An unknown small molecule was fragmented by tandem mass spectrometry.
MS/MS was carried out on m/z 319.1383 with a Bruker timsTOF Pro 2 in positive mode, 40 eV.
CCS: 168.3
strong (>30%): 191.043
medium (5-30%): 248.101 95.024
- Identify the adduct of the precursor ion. [M+H]+
- Give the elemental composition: C13H17F3N4O2
- Elucidated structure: CC1C(=O)NCCCN1C(=O)c1cnn(CCC(F)(F)F)c1
- Which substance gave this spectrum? (3S)-3-methyl-4-[1-(3,3,3-trifluoropropyl)-1H-pyrazole-4-carbonyl]-1,4-diazepan-2-one
